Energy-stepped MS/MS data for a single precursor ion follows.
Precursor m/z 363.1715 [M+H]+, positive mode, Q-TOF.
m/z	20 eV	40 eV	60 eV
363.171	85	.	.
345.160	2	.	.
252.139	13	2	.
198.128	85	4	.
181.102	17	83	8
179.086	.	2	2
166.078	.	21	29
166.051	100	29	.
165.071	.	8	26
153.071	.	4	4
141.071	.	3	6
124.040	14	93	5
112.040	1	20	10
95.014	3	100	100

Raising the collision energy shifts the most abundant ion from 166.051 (C8H8NO3+) to 95.014 (C5H3O2+).
Major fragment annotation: 252.139 C17H18NO+; 198.128 C14H16N+; 181.102 C14H13+; 166.078 C13H10+; 166.051 C8H8NO3+; 165.071 C13H9+; 124.040 C6H6NO2+; 112.040 C5H6NO2+
Candidate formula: C22H22N2O3
Library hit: N-{3-[2-(naphthalen-1-yl)pyrrolidin-1-yl]-3-oxopropyl}furan-2-carboxamide
Structure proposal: O=C(NCCC(=O)N1CCCC1c1cccc2ccccc12)c1ccco1
